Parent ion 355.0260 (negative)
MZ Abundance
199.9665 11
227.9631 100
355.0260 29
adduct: [M-H]-
candidate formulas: C15H14Cl2N2O4 (+0.6 ppm), C15H9F4N2O2P (-1.4 ppm), C16H10Cl2N6 (-3.2 ppm), C13H11F2N4O2PS (+6.8 ppm), C11H18ClN2O5PS (-8.4 ppm); 160 CHNOPSFCl formulas within 10 ppm
formula: C15H14Cl2N2O4
fragments: 227.9631 C9H4Cl2NO2-, 199.9665 C8H4Cl2NO-
name: 2-(5,6-dichloro-1,3-dioxo-2,3-dihydro-1H-isoindol-2-yl)-N-[(oxolan-3-yl)methyl]acetamide
smiles: O=C(CN1C(=O)c2cc(Cl)c(Cl)cc2C1=O)NCC1CCOC1
instrument: Bruker timsTOF Pro 2
collision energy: 20 eV
ccs: 173.8
